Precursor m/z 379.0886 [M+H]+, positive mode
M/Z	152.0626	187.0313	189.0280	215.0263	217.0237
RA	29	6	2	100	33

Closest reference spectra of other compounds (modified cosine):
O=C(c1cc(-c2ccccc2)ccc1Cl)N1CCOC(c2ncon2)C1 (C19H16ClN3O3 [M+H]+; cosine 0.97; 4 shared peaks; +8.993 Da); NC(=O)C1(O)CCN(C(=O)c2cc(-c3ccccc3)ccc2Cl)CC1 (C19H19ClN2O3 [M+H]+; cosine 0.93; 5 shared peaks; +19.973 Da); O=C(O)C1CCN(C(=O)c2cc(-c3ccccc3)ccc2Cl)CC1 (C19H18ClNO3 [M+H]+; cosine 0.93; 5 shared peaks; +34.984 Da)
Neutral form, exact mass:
378.0805
Which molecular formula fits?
C18H19ClN2O3S
Which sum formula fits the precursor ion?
C18H20ClN2O3S+
MS2 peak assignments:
215.0263 C13H8ClO+, 187.0313 C12H8Cl+, 152.0626 C12H8+
Loss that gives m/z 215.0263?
C5H12N2O2S
Identify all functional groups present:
amide, sulfonamide, benzene ring, pyrrolidine, aryl chloride
Tentative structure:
CS(=O)(=O)NC1CCN(C(=O)c2cc(-c3ccccc3)ccc2Cl)C1
Which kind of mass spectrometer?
Bruker timsTOF Pro 2
Energy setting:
40 eV
CCS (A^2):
185.2
